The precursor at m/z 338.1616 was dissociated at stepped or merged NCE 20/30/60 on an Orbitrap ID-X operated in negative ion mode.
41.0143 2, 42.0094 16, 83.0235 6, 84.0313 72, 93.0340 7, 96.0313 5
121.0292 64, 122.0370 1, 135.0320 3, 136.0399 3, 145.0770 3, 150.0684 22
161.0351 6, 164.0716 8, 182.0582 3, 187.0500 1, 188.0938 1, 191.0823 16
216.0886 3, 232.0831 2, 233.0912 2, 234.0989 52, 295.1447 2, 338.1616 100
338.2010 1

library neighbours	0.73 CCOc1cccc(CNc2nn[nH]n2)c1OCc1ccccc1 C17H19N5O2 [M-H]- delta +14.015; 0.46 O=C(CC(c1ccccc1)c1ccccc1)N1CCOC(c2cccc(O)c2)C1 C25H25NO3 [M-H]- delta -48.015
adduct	[M-H]-
candidate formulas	C10H22F5N5O2 (-1.4 ppm), C18H21N5O2 (-1.9 ppm), C12H26ClN5O4 (+4.6 ppm); 17 CHNOPSFCl formulas within 5 ppm
formula	C18H21N5O2
fragments	234.0989 C10H12N5O2-, 164.0716 C9H10NO2-, 96.0313 C2H2N5-, 84.0313 CH2N5-, 83.0235 CHN5-
name	N-{3-ethoxy-2-[(4-methylbenzyl)oxy]benzyl}-2H-tetrazol-5-amine
smiles	CCOc1cccc(CNc2nn[nH]n2)c1OCc1ccc(C)cc1
